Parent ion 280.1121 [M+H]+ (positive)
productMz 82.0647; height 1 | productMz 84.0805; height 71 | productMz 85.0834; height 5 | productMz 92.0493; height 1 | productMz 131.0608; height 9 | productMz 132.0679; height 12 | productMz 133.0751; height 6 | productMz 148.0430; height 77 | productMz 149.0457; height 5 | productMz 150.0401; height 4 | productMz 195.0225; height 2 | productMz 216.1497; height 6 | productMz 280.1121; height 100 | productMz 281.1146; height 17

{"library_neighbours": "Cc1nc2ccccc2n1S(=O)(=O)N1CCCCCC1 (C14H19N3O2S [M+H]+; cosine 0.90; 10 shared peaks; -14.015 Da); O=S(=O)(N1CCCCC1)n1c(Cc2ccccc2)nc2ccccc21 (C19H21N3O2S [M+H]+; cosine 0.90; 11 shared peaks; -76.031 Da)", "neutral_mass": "279.1041", "formula": "C13H17N3O2S", "precursor_ion": "C13H18N3O2S+", "groups": "sulfonamide, benzene ring, piperidine, imidazole", "smiles": "c1cccc2nc(C)n(S(=O)(=O)N3CCCCC3)c12", "instrument": "Bruker timsTOF Pro 2", "collision_energy": "20/40/60 eV combined", "ccs": "157.6"}
